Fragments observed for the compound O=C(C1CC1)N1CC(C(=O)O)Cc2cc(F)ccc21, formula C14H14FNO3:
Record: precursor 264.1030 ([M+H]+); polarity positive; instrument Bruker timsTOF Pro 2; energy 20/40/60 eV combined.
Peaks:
mz int
264.1027 22
246.0923 13
196.0774 62
178.0666 100
150.0721 92
135.0484 29
69.0338 89
